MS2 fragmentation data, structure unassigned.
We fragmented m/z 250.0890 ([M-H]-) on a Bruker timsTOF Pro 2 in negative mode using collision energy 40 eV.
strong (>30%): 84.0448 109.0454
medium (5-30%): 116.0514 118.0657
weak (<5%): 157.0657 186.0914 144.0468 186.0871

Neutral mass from [M-H]-: 250.0890 + 1.0073 = 251.0963 Da.
Mass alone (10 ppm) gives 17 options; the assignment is C13H14FNO3, error +2.0 ppm, RDBE 7.
My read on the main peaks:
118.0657 C8H8N-, loss of C5H5FO3
109.0454 C7H6F-, loss of C6H7NO3
84.0448 C4H6NO-, loss of C9H7FO2
What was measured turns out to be C1CC1(C(=O)O)C(=O)NCCc1ccccc1F, i.e. C13H14FNO3.
